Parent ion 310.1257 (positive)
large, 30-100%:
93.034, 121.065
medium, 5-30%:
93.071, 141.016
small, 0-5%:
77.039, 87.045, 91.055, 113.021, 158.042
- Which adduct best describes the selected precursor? [M+H]+
- Predicted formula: C16H17F2NO3
- Which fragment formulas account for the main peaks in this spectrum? 158.042 C7H6F2NO+, 141.016 C7H3F2O+, 121.065 C8H9O+, 93.034 C6H5O+
- Notable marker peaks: 77.039 = phenyl
- Connectivity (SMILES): COC(=O)C1C2CCC(C2)C1NC(=O)c1c(F)cccc1F
- Instrument: Bruker timsTOF Pro 2
- Collision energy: 40 eV
- CCS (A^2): 163.3
